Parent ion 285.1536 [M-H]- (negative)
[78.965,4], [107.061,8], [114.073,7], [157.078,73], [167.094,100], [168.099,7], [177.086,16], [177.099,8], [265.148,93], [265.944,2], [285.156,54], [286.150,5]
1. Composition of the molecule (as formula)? C13H20F2N4O
2. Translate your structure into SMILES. Cn1cc(CCNC(=O)NC2CCC(F)(F)CC2)cn1
3. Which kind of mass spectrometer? Bruker timsTOF Pro 2
4. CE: 20/40/60 eV combined
5. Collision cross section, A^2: 167.0
